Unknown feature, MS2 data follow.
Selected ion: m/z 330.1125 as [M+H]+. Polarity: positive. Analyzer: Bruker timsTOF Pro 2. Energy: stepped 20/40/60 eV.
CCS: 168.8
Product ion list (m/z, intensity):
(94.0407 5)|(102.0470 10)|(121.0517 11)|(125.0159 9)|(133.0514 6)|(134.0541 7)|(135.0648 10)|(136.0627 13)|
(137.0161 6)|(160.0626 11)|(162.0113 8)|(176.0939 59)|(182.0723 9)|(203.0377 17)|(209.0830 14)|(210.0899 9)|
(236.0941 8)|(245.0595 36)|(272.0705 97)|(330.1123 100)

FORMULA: C16H16ClN5O
RDBE: 11
SMILES: CC1COC(c2cccc(Cl)c2)CN1c1nccn2cnnc12
NAME: 2-(3-chlorophenyl)-5-methyl-4-{[1,2,4]triazolo[4,3-a]pyrazin-8-yl}morpholine
